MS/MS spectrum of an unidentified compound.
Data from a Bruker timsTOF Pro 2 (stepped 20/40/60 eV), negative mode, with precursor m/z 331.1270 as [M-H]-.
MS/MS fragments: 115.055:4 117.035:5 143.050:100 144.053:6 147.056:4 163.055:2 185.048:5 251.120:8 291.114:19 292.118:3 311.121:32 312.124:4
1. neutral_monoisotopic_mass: 332.1336
2. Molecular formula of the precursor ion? C18H17F2N2O2-
3. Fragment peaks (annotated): 311.121 C18H16FN2O2-, 291.114 C18H15N2O2-, 251.120 C16H15N2O-, 143.050 C10H7O-, 117.035 C8H5O-
4. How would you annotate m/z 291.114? C18H15N2O2-
5. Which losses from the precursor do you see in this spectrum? FH (hydrogen fluoride) to 311.121
6. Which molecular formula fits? C18H18F2N2O2
7. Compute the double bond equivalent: 10
8. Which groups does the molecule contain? amide, benzene ring, pyridine
9. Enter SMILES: c1ccc(C(C)NC(=O)C2Cc3ccccc3OC2C(F)F)cn1
